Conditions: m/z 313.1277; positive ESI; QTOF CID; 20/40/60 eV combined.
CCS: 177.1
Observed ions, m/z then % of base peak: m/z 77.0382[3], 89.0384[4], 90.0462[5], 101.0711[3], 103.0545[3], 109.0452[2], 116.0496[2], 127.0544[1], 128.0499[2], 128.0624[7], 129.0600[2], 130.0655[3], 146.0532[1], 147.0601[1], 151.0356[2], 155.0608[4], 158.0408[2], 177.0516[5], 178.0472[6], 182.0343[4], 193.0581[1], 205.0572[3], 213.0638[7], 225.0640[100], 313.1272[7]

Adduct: [M+H]+
Formula: C14H15F3N4O
Smiles: CCNC(=O)NCc1ccc(-n2ccc(C(F)(F)F)n2)cc1
